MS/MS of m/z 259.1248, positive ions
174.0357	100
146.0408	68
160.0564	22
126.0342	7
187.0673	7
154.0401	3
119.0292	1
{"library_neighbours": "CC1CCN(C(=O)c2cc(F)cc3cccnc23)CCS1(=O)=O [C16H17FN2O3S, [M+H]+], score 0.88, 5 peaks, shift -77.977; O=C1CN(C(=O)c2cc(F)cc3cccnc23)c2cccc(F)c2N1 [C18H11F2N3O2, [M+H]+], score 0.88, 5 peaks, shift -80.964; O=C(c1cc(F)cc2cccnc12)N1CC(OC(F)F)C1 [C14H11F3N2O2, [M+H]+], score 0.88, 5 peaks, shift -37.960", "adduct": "[M+H]+", "formula": "C15H15FN2O", "smiles": "CN(CC1CC1)C(=O)c1cc(F)cc2cccnc12", "name": "N-(cyclopropylmethyl)-6-fluoro-N-methylquinoline-8-carboxamide", "instrument": "Bruker timsTOF Pro 2", "collision_energy": "40 eV", "ccs": "155.6"}
